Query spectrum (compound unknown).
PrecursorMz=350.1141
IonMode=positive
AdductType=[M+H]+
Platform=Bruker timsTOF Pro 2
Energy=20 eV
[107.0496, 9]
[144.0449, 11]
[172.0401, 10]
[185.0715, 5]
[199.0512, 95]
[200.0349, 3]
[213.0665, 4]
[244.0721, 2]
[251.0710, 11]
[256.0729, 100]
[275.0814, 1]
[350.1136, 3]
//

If [M+H]+ is correct, the neutral compound is 350.1141 - 1.0073 = 349.1068 Da.
My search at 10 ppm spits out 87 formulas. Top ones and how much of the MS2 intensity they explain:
C12H15N9O2S -0.3 ppm, 100%
C19H15N3O4 +1.6 ppm, 100%
C14H16ClN7O2 +4.1 ppm, 100%
C13H16N7O3P +4.6 ppm, 100%
Tied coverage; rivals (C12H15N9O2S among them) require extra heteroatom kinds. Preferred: C19H15N3O4, +1.6 ppm, RDBE 14.
Explaining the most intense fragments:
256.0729 C13H10N3O3+, loss of C6H6O
251.0710 C16H11O3+, loss of C3H5N3O
172.0401 C10H6NO2+, loss of C9H10N2O2
144.0449 C9H6NO+, loss of C10H10N2O3
107.0496 C7H7O+, loss of C12H9N3O3
Parts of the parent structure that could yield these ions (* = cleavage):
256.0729 *Cc1c(C(=O)Nc2nonc2C)oc2ccccc12
251.0710 *C(=O)c1oc2ccccc2c1COc1ccccc1
172.0401 *Cc1c(C(=O)N*)oc2ccccc12
107.0496 *COc1ccccc1
The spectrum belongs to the C19H15N3O4 compound c1cccc(OCc2c(C(=O)Nc3nonc3C)oc3ccccc23)c1.
